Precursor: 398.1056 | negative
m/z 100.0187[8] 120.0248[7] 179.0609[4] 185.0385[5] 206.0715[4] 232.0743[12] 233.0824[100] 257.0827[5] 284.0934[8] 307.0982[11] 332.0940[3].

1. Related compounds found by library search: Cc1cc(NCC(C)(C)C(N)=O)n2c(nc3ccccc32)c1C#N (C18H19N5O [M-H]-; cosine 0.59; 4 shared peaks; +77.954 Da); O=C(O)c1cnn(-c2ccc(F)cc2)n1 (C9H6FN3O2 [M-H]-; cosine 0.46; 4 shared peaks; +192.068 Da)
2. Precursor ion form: [M-H]-
3. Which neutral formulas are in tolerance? C22H22FNOS2 (+0.5 ppm), C22H14FN5O2 (-0.7 ppm), C16H20Cl2FN7 (-3.1 ppm); 78 CHNOPSFCl formulas within 5 ppm
4. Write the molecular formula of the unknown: C22H14FN5O2
5. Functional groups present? carboxylic acid, benzene ring, pyridine, imidazole, aryl fluoride
6. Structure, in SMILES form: O=C(O)c1ccc(-c2cnc3ncc(Cc4ccc5ncccc5c4)n3n2)cc1F
7. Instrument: Orbitrap ID-X
8. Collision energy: NCE 60
